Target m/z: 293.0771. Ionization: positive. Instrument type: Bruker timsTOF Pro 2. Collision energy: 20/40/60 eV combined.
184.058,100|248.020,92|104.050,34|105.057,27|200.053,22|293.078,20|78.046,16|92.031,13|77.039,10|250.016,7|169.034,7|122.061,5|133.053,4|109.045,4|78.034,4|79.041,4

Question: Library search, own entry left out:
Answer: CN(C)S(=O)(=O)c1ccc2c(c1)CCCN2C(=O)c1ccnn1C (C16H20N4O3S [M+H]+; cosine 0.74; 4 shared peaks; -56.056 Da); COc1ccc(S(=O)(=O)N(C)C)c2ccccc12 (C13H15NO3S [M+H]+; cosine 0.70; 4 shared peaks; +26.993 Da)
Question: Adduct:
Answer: [M+H]+
Question: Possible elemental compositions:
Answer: C13H12N2O6 (+1.0 ppm), C11H14F2N2O3S (+1.7 ppm), C14H10F6 (+4.0 ppm), C12H15F2O4P (+7.6 ppm), C9H18ClFO7 (-9.2 ppm); 59 CHNOPSFCl formulas within 10 ppm
Question: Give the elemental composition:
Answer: C11H14F2N2O3S
Question: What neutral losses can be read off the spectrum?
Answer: C2H7N (dimethylamine or ethylamine) to 248.020
Question: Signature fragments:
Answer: 77.039 = phenyl
Question: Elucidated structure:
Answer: c1(S(=O)(=O)N(C)C)ccc(N(C)C(=O)C(F)F)cc1
